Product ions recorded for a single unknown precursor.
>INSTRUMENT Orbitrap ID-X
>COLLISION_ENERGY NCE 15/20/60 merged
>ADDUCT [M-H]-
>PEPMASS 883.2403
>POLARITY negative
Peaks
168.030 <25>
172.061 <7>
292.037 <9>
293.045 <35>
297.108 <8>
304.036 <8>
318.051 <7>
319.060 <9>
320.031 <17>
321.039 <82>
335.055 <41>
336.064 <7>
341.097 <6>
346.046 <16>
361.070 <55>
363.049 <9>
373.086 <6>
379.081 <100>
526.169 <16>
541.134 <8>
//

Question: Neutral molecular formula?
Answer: C41H44N2O20
Question: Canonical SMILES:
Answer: COc1cccc2c1C(=O)c1c(O)c3c(c(O)c1C2=O)CC(O)(C(C)=O)CC3OC1CC(NC(=O)OCc2ccc(OC3OC(CO)C(O)C(O)C3O)c([N+](=O)[O-])c2)C(O)C(C)O1
Question: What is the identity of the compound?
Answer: Daun02
